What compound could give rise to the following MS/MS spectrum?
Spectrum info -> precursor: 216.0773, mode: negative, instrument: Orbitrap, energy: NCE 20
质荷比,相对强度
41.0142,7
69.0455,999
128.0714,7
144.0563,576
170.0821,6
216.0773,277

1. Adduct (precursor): [M-H]-
2. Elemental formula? C11H11N3O2
3. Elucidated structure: CCn1cnnc1-c1ccc(C(=O)O)cc1
